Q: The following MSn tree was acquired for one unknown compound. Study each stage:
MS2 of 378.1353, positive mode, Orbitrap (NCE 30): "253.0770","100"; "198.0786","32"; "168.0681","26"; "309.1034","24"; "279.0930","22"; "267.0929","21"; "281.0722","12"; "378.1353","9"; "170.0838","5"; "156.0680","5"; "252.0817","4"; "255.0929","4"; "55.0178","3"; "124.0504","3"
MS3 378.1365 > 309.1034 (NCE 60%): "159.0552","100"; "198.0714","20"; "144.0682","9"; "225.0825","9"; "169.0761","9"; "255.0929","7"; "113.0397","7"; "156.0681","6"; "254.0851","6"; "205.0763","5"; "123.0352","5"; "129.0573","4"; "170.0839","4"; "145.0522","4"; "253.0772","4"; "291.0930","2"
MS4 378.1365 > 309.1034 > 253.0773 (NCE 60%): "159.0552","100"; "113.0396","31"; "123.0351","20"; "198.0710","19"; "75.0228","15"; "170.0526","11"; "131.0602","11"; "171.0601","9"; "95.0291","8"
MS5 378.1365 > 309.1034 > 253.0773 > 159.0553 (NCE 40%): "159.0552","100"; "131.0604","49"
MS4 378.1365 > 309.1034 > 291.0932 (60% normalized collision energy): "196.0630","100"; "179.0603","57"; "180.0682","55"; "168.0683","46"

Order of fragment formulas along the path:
C20H17FN5O2+ -(C2H3N3)-> C18H14FN2O2+ -(C3H4O)-> C15H10FN2O+ -(C6H3F)-> C9H7N2O+
C20H17FN5O2+ -(C2H3N3)-> C18H14FN2O2+ -(H2O)-> C18H12FN2O+
Q: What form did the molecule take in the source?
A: [M+H]+
Q: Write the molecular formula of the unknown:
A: C20H16FN5O2
Q: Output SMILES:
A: O=C(CCn1ccnn1)Nc1ccc(Oc2ccc(F)cc2)c2ccncc12
